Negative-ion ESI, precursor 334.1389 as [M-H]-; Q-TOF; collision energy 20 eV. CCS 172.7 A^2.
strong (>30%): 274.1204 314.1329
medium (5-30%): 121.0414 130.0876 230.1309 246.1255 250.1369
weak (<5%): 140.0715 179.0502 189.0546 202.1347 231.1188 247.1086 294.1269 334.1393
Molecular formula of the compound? C14H20F3N3O3. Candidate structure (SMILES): FC(F)(F)C(CC(=O)NC(CC(C)C)C(=O)O)c1nccn1C.
